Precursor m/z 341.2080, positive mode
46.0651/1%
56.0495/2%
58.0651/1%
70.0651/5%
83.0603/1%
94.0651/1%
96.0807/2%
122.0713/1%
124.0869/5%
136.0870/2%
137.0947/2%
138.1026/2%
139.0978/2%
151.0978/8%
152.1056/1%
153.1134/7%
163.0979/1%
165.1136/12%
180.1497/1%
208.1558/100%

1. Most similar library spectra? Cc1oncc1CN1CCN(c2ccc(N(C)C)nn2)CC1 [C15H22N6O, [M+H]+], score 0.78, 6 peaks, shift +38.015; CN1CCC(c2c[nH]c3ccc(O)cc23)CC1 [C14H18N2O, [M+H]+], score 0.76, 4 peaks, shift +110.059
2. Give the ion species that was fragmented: [M+H]+
3. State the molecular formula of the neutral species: C18H24N6O
4. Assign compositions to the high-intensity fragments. 208.1558 C10H18N5+; 165.1136 C8H13N4+; 151.0978 C7H11N4+
5. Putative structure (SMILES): Cc1cccc(NC(=O)N2CCN(c3cnnc(N(C)C)c3)CC2)c1
6. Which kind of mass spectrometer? Orbitrap ID-X
7. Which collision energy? 60% (normalized)
